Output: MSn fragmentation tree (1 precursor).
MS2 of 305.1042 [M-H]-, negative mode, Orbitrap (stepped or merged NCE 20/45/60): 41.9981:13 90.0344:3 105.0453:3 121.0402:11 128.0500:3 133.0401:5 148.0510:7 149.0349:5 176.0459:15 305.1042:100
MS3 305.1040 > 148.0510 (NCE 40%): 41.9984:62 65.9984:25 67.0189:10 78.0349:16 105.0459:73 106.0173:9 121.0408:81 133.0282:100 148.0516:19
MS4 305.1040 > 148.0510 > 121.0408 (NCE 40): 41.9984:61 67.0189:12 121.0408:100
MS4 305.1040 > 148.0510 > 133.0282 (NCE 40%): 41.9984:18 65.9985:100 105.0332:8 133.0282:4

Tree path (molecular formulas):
C17H13N4O2- -(C10H7NO)-> C7H6N3O- -(CHN)-> C6H5N2O-
C17H13N4O2- -(C10H7NO)-> C7H6N3O- -(CH3)-> C6H3N3O-
FORMULA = C17H14N4O2
SMILES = O=C(c1cncc2ccccc12)N1CCc2c(nc[nH]c2=O)C1
